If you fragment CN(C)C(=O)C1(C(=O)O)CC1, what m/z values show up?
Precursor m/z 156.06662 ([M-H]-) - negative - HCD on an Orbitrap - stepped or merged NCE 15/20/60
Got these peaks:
strong (>30%): 110.06076 [C6H8NO-] 112.07641 [C6H10NO-] 156.06626 [C7H10NO3-]
medium (5-30%): 85.02916 [C4H5O2-] 94.06580 [C6H8N-] 95.03714 [C5H5NO-]
